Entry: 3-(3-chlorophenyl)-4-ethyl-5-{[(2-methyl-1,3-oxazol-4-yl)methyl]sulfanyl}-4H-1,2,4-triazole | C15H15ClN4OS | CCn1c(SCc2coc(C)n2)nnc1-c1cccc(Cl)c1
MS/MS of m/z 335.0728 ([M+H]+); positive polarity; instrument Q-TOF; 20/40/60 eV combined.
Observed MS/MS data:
335.074 | 100 (C15H16ClN4OS+)
240.036 | 15 (C10H11ClN3S+)
212.005 | 5 (C8H7ClN3S+)
96.045 | 95 (C5H6NO+)
68.050 | 34 (C4H6N+)
